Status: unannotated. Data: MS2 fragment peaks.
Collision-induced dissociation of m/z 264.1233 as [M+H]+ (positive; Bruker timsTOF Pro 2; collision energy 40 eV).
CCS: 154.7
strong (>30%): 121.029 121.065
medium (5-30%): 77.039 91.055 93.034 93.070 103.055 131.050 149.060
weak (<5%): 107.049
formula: C14H17NO4
groups: carboxylic acid; amide; benzene ring; pyrrolidine
name: 1-(2-ethoxybenzoyl)pyrrolidine-2-carboxylic acid
smiles: CCOc1ccccc1C(=O)N1CCCC1C(=O)O
